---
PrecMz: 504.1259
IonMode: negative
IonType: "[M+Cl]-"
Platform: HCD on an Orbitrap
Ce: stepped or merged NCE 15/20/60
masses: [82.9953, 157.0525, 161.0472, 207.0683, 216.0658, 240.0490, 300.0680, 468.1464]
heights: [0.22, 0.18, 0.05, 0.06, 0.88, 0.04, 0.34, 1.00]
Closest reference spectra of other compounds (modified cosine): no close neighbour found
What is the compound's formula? C25H27NO6S
Annotated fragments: 468.1464 C25H26NO6S-; 240.0490 C14H10NOS-; 216.0658 C12H10NO3-
Which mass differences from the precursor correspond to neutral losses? ClH (hydrogen chloride) to 468.1464
Annotated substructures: ester, ketone, methoxy, benzene ring, thiophene
Canonical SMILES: COC(=O)C1=C(C)NC2=C(C(=O)CC(c3cccs3)C2)C1c1ccc(OC)c(OC)c1OC
